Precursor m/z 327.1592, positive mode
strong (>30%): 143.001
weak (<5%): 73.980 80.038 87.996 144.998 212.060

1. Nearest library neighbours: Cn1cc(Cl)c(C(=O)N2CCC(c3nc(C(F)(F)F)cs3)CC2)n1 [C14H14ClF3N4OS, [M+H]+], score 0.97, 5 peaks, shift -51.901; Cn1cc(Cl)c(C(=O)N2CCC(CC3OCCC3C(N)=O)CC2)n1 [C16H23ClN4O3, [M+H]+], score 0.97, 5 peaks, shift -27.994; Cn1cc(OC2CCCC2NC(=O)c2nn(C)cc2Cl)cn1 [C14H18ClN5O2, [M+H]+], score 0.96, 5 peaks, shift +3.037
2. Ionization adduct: [M+H]+
3. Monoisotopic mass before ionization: 326.1510
4. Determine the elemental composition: C15H23ClN4O2
5. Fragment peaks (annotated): 143.001 C5H4ClN2O+; 80.038 C4H4N2+
6. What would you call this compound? 1-(4-chloro-1-methyl-1H-pyrazole-5-carbonyl)-4-[(oxolan-2-yl)methyl]-1,4-diazepane
7. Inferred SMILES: Cn1ncc(Cl)c1C(=O)N1CCCN(CC2CCCO2)CC1
8. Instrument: Bruker timsTOF Pro 2
9. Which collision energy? 60 eV
